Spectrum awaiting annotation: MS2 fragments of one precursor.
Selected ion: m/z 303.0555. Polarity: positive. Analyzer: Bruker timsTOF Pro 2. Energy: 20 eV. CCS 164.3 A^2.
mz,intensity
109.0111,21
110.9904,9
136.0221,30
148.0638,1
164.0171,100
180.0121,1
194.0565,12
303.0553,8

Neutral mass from [M+H]+: 303.0555 - 1.0073 = 302.0482 Da.
65 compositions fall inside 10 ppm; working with C13H10N4O3S (+2.9 ppm; RDBE 11).
Fragment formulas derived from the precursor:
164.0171 C8H6NOS+, loss of C5H5N3O2
136.0221 C7H6NS+, loss of C6H5N3O3
The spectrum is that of 3-nitro-N-{[2-(thiophen-2-yl)-1,3-oxazol-4-yl]methyl}pyridin-2-amine, C13H10N4O3S, SMILES O=[N+]([O-])c1cccnc1NCc1coc(-c2cccs2)n1.
